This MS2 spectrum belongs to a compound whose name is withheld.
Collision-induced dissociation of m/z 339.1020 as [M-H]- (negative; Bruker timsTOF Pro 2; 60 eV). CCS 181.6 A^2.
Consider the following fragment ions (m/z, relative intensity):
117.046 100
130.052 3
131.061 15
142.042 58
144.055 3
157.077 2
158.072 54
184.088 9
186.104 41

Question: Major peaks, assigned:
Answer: 186.104 C11H12N3-, 158.072 C9H8N3-, 142.042 C8H4N3-, 131.061 C8H7N2-, 117.046 C7H5N2-
Question: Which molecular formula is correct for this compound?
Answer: C18H17ClN4O
Question: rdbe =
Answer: 12
Question: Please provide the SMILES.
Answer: O=C(Nc1ccc(Cl)cc1)N1CCCC1c1nc2ccccc2[nH]1
